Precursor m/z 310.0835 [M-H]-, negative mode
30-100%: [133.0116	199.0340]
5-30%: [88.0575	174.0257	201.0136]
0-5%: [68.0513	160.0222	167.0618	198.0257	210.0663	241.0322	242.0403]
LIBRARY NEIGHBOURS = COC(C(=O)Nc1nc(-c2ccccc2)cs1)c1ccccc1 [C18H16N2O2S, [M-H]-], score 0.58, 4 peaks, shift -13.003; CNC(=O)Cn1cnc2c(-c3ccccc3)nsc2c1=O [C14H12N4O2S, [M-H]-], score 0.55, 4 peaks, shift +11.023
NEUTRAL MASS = 311.0904
FORMULA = C14H15F2N3OS
SMILES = CCN(CC(F)F)C(=O)Nc1ncc(-c2ccccc2)s1
NAME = 3-(2,2-difluoroethyl)-3-ethyl-1-(5-phenyl-1,3-thiazol-2-yl)urea
INSTRUMENT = Bruker timsTOF Pro 2
COLLISION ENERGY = 40 eV
CCS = 172.3
